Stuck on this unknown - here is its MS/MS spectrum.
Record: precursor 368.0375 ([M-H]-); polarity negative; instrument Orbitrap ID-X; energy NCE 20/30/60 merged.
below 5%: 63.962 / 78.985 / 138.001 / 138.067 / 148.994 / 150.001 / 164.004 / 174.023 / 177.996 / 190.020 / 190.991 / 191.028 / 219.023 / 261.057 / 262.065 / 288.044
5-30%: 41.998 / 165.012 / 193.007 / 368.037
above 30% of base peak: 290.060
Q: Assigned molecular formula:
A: C14H15N3O5S2
Q: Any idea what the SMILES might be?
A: CS(=O)(=O)N1CCCC1C(=O)Nc1nc2cc3c(cc2s1)OCO3
